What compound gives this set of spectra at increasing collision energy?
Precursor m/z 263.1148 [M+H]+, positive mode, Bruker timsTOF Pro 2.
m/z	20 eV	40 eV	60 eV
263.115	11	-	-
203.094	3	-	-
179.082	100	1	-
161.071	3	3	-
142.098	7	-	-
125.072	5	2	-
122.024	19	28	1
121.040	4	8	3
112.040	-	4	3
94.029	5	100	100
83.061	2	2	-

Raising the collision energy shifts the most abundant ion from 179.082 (C9H11N2O2+) to 94.029 (C5H4NO+).
{"fragments": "179.082 C9H11N2O2+, 122.024 C6H4NO2+, 94.029 C5H4NO+", "formula": "C12H14N4O3", "smiles": "CCC(NC(=O)c1ncccc1O)c1noc(C)n1"}
